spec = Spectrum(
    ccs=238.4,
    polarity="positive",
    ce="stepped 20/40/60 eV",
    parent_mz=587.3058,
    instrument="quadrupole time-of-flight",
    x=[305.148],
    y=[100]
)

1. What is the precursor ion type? [2M+Na]+
2. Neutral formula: C14H22N2O4
